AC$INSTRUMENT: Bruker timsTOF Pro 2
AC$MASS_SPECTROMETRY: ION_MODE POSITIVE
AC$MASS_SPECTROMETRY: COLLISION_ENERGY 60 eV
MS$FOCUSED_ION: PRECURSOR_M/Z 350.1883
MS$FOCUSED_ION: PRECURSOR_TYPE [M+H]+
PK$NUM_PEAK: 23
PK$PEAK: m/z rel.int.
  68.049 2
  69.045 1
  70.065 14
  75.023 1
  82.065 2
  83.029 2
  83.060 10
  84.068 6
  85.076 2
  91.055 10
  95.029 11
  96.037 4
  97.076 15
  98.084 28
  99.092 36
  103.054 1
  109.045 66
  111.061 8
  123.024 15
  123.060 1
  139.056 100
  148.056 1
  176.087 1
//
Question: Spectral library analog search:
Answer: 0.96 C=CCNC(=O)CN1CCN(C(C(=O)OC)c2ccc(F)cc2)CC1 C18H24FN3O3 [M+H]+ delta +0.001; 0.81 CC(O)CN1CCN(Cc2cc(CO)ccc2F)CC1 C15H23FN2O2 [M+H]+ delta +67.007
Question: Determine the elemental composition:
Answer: C18H24FN3O3
Question: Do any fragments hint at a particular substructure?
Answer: 109.045 = fluorobenzyl; 91.055 = benzyl/tropylium
Question: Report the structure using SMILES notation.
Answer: COC(=O)C(c1ccc(F)cc1)N1CCN(CC(=O)NC2CC2)CC1
